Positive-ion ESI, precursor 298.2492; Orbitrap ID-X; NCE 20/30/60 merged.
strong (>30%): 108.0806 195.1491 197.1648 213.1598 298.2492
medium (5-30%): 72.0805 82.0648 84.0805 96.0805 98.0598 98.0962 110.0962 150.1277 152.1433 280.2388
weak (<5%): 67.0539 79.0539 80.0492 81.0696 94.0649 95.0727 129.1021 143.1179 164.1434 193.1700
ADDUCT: [M+H]+
NEUTRAL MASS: 297.2416
FRAGMENTS: 213.1598 C11H21N2O2+, 197.1648 C11H21N2O+, 108.0806 C7H10N+
NEUTRAL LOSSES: C5H11N (piperidine) to 213.1598
FORMULA: C16H31N3O2
GROUPS: amide; alcohol; tertiary amine; piperidine
SMILES: CC(C)NC(=O)CN1CCC(O)(CN2CCCCC2)CC1
